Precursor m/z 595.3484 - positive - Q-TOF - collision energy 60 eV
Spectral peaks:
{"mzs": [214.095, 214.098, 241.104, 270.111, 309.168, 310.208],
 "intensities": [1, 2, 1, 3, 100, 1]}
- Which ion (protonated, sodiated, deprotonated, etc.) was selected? [2M+Na]+
- Candidate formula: C16H22N4O
- Precursor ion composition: C32H44N8NaO2+
- Annotated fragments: 309.168 C16H22N4NaO+
- Predicted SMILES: Cc1cc(NC(=O)c2ccc(C)n2C)nn1C(C)C1CC1
